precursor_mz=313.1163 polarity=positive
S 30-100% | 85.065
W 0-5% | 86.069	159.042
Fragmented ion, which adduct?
[M+H]+
MONOISOTOPIC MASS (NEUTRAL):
312.1086
Formula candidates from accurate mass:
C15H15F3N2O2 (+1.5 ppm), C11H25N2O2PS2 (-1.5 ppm), C9H18ClFN6O3 (-7.3 ppm); 51 CHNOPSFCl formulas within 10 ppm
Molecular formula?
C15H15F3N2O2
Deduce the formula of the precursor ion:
C15H16F3N2O2+
Main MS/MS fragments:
85.065 C5H9O+
Deduced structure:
n1oc(C2(C)CCCO2)nc1Cc1cccc(C(F)(F)F)c1
Known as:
5-(2-methyloxolan-2-yl)-3-{[3-(trifluoromethyl)phenyl]methyl}-1,2,4-oxadiazole
MS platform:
Bruker timsTOF Pro 2
Collision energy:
40 eV
CCS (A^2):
166.3
